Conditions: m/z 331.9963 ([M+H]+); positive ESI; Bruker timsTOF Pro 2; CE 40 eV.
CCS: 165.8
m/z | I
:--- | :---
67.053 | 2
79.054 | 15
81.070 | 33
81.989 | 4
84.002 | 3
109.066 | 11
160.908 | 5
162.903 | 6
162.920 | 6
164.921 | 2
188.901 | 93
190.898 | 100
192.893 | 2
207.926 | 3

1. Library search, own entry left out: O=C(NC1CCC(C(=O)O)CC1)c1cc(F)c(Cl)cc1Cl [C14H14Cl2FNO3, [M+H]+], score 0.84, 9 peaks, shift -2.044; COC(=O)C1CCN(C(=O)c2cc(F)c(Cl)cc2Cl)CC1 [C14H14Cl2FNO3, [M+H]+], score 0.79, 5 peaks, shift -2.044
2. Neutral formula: C12H14BrNO3S
3. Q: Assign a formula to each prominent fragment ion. 188.901 C5H2BrOS+; 162.920 C4H4BrS+; 109.066 C7H9O+; 81.989 C4H2S+; 81.070 C6H9+; 79.054 C6H7+
4. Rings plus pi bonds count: 6
5. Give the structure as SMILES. O=C(NCC(CC1CC1)C(=O)O)c1csc(Br)c1
6. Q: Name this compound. 3-[(5-bromothiophen-3-yl)formamido]-2-(cyclopropylmethyl)propanoic acid
